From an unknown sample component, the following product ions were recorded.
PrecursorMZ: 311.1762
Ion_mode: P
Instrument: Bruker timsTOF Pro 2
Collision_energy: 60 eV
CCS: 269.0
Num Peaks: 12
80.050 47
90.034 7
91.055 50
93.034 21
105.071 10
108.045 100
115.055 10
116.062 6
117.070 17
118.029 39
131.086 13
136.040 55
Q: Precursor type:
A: [M+H]+
Q: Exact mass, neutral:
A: 310.1681
Q: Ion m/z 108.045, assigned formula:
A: C6H6NO+
Q: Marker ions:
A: 91.055 = benzyl/tropylium
Q: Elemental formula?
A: C19H22N2O2
Q: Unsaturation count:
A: 10
Q: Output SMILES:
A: Cc1nc(O)ccc1C(=O)N1CCCC(c2ccccc2)CC1
